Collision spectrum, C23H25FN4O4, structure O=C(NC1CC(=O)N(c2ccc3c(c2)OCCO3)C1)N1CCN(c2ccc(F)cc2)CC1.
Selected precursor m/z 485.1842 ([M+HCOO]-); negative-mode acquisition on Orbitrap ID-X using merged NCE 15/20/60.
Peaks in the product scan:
m/z,rel. int.,ion
439.179,999,C23H24FN4O4-
179.098,131,
110.040,23,
44.998,309,
41.998,106,CNO-
